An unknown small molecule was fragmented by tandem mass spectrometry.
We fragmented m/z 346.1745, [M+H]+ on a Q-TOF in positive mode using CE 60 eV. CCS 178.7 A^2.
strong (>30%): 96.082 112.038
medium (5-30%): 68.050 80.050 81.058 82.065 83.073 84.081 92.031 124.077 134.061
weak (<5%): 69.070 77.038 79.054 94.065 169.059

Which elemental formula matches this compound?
C16H22F3N3O2
Anyone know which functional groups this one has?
amide; methoxy; tertiary amine; aniline nitrogen; benzene ring; piperidine; trifluoromethyl
Candidate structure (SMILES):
COc1cccc(NC2CCN(CC(=O)NCC(F)(F)F)CC2)c1
